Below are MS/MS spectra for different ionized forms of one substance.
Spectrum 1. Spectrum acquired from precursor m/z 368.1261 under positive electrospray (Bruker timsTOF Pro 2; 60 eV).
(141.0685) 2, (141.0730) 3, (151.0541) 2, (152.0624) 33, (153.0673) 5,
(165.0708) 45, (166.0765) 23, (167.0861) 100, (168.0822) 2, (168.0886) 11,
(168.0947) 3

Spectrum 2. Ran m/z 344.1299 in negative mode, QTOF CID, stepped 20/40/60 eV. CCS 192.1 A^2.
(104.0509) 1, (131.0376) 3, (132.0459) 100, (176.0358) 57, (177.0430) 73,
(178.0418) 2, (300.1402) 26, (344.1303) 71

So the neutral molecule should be 345.1369 from 368.1261 as [M+Na]+; 345.1372 from 344.1299 as [M-H]-.
{"formula": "C22H19NO3", "fragments": "from the [M-H]- precursor, 300.1402 C21H18NO-, 177.0430 C9H7NO3-, 176.0358 C9H6NO3-, 132.0459 C8H6NO-", "smiles": "O=C(OCc1ccc(-c2ccccc2)cc1)c1cc2c([nH]c1=O)CCC2"}
